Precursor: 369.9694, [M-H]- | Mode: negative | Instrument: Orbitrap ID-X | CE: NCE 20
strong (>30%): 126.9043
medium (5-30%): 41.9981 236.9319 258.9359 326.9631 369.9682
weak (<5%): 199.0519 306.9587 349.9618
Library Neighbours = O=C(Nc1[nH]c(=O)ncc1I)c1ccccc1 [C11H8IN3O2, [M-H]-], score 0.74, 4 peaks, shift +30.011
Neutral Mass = 370.9778
Formula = C9H11FIN3O4
Fragments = 326.9631 C8H9FIN2O3-, 258.9359 C7H4IN2O-, 236.9319 C5H3FIN2-, 126.9043 I-, 41.9981 CNO-
Diagnostic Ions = 126.9043 = iodide, 41.9981 = cyanate
Class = Pyrimidine nucleosides / Pyrimidine 2-deoxyribonucleosides
Groups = alcohol, pyrimidine
Smiles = Nc1nc(=O)n(C2OC(CO)C(O)C2F)cc1I
Name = Fiacitabine
